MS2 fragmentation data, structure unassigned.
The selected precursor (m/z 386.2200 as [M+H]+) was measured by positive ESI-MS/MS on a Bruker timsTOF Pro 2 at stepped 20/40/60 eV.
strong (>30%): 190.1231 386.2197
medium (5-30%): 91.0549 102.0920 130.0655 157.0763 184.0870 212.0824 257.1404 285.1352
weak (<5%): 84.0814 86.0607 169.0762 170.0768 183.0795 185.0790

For [M+H]+ the neutral molecule weighs 386.2200 - 1.0073 = 385.2127.
51 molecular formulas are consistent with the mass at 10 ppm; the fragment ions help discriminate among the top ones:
C18H32N3O4P -0.8 ppm, 73%
C18H24FN9 -3.0 ppm, 86%
C20H27N5O3 +3.5 ppm, 99%
C18H29F2N5S +4.0 ppm, 72%
C25H27N3O -7.0 ppm, 81%
Top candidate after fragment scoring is C20H27N5O3 at +3.5 ppm with RDBE 10.
Subformula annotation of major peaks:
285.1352 C15H17N4O2+, loss of C5H11NO
257.1404 C14H17N4O+, loss of C6H11NO2
212.0824 C12H10N3O+, loss of C8H18N2O2
190.1231 C12H16NO+, loss of C8H12N4O2
184.0870 C11H10N3+, loss of C9H18N2O3
157.0763 C10H9N2+, loss of C10H19N3O3
91.0549 C7H7+, loss of C13H21N5O3; benzyl/tropylium
Result: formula C20H27N5O3, SMILES c1c(NC(=O)C(c2ccccc2)N2CCC(O)CC2)cnn1CC(=O)N(C)C
Configuration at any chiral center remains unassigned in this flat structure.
